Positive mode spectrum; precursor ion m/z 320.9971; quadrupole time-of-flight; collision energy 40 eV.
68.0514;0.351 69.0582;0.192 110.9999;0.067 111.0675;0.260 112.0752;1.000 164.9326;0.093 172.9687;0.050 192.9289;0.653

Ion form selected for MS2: [M+H]+. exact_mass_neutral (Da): 319.9902. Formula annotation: C10H10Cl2N4O2S. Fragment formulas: 192.9289 C6H3Cl2OS+, 164.9326 C5H3Cl2S+, 111.0675 C4H7N4+. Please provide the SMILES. c1(Cl)ccc(S(=O)(=O)C(C)c2nnnn2C)cc1Cl.
